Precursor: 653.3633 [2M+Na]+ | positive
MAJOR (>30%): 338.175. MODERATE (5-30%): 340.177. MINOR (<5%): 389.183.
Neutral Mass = 315.1868
Formula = C16H29NO3S
Instrument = Bruker timsTOF Pro 2
Collision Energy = 60 eV
Ccs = 264.8
